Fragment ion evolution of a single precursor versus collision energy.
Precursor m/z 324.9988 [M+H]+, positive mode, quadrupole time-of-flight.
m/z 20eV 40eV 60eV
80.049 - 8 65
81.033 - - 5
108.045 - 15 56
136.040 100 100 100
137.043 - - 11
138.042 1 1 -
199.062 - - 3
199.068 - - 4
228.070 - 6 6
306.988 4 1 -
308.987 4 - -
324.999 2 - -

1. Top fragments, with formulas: 136.040 C7H6NO2+; 108.045 C6H6NO+; 80.049 C5H6N+
2. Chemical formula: C13H10BrFN2O2
3. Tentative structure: Cc1ccc(C(=O)Nc2ccc(F)c(Br)c2)c(=O)[nH]1
